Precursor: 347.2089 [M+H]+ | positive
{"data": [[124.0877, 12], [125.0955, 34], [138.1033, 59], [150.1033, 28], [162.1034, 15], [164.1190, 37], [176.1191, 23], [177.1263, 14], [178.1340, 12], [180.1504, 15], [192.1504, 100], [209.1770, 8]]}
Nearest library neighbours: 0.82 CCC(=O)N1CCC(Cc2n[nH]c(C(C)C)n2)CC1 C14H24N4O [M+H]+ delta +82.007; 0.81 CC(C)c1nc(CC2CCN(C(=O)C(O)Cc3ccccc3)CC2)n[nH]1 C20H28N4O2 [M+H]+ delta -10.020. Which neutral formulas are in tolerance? C18H26N4O3 (+3.3 ppm), C18H34O2S2 (+4.6 ppm), C17H30O7 (+7.1 ppm), C11H23FN10O2 (+7.7 ppm), C17H31ClF4 (-9.9 ppm); 27 CHNOPSFCl formulas within 10 ppm. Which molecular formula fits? C18H26N4O3. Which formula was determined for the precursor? C18H27N4O3+. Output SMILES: CC(C)c1nc(CC2CCN(C(=O)C3(C(=O)O)CC=CC3)CC2)n[nH]1. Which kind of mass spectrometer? Bruker timsTOF Pro 2. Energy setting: 60 eV.
